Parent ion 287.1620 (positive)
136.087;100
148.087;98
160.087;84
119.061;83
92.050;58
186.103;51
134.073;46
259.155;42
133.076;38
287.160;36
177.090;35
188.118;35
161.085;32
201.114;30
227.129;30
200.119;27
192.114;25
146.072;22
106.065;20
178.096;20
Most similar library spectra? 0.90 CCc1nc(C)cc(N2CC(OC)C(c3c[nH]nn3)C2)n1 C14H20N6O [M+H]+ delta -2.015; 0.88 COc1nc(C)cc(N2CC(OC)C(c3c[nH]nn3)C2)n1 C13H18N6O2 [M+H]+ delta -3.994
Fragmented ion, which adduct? [M+H]+
Which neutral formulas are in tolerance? C14H18N6O (+1.8 ppm), C8H20F2N6O3 (-6.2 ppm), C9H18F4N6 (+6.3 ppm), C16H24F2S (-6.8 ppm), C9H24FN4O3P (-8.0 ppm); 20 CHNOPSFCl formulas within 10 ppm
Formula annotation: C14H18N6O
Precursor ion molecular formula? C14H19N6O+
Structural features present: methoxy; pyrrolidine; pyrimidine
Suggested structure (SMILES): COC1CN(c2ccnc(C3CC3)n2)CC1c1c[nH]nn1
Which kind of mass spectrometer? Bruker timsTOF Pro 2
Which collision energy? 40 eV
CCS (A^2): 169.2
